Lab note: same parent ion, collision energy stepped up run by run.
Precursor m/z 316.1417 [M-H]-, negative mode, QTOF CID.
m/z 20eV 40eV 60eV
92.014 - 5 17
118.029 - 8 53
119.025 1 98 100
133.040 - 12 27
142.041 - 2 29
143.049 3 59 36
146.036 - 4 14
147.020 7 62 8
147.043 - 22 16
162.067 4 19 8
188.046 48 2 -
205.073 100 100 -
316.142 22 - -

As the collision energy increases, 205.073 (C9H9N4O2-) gives way to 119.025 (C6H3N2O-) as the dominant ion.
1. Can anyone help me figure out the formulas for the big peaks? 205.073 C9H9N4O2-; 188.046 C9H6N3O2-; 162.067 C8H8N3O-; 146.036 C7H4N3O-; 142.041 C8H4N3-; 133.040 C7H5N2O-; 119.025 C6H3N2O-; 118.029 C7H4NO-
2. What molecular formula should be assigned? C15H19N5O3
3. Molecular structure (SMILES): Cc1nn(CC(=O)NC(=O)NC2CCCC2)c(=O)c(C#N)c1C
